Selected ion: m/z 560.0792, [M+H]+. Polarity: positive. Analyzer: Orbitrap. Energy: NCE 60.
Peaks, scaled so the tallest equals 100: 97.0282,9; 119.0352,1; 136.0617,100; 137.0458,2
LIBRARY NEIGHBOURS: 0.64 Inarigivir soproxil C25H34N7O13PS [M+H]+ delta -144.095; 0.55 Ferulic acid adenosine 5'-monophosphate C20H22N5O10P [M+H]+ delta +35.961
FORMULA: C15H23N5O14P2
CLASS: Purine ribonucleotides
NP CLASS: Carbohydrates; Nucleosides; Purine nucleos(t)ides
SMILES: Nc1ncnc2c1ncn2C1OC(COP(=O)(O)OP(=O)(O)OCC(O)C(O)C(O)C=O)C(O)C1O
NAME: Adenosine 5'-diphosphoribose
